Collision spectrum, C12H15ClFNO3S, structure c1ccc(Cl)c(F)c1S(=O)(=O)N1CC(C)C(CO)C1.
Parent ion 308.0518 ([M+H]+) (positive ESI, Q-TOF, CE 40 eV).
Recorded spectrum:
128.9910(100) [C6H3ClF+]
156.9970(40)
192.9528(29) [C6H3ClFO2S+]
96.0813(10) [C6H10N+]
108.9843(9) [C6H2Cl+]
144.9856(5)
148.9627(4) [C5H3ClFS+]
82.0654(3) [C5H8N+]
176.9572(3) [C6H3ClFOS+]
81.0575(3) [C5H7N+]
80.0495(3) [C5H6N+]
100.0767(2) [C5H10NO+]
114.0917(2) [C6H12NO+]
Collision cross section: 159.3
